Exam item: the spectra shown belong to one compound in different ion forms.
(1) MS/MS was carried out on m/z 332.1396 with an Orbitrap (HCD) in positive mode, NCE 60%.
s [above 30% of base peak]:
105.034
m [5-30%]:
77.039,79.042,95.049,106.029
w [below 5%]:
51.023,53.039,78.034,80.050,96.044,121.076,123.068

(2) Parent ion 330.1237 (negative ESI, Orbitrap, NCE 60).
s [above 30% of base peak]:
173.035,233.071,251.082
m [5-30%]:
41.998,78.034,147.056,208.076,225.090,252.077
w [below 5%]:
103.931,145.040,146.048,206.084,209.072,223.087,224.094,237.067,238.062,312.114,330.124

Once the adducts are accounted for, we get 331.1323 from 332.1396 as [M+H]+; 331.1310 from 330.1237 as [M-H]-.
State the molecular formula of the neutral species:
C20H17N3O2
Major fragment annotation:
from the [M+H]+ precursor, 106.029 C6H4NO+, 105.034 C7H5O+, 79.042 C5H5N+, 78.034 C5H4N+, 77.039 C6H5+
SMILES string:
c1(C(=O)Nc2ccc(NC(=O)c3ccncc3)cc2C)ccccc1
